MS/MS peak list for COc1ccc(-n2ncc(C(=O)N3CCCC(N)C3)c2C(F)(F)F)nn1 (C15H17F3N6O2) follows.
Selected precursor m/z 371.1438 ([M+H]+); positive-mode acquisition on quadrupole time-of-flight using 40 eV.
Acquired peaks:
peakList <- data.frame(m_z = c(163.012, 200.020, 271.044, 334.112, 354.118),
  rel = c(3, 6, 100, 5, 2))
Ion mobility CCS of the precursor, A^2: 187.8
